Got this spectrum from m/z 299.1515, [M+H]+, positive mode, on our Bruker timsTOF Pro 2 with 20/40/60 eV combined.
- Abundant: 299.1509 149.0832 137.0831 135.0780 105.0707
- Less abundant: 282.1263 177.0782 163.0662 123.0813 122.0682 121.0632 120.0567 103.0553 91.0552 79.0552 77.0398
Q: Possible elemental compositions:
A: C14H23N2O3P (-1.4 ppm), C13H27FO2S2 (+1.9 ppm), C16H18N4O2 (+4.2 ppm), C11H24FN2O4P (-5.2 ppm), C16H26OS2 (+5.8 ppm); 29 CHNOPSFCl formulas within 10 ppm
Q: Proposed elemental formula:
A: C16H18N4O2
Q: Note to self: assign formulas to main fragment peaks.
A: 149.0832 C7H9N4+; 137.0831 C6H9N4+; 123.0813 C8H11O+; 120.0567 C6H6N3+; 105.0707 C8H9+; 103.0553 C8H7+; 79.0552 C6H7+; 77.0398 C6H5+
Q: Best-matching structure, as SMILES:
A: Cc1cc(C)cc(OCC(=O)Nc2c(C#N)c(C)nn2C)c1
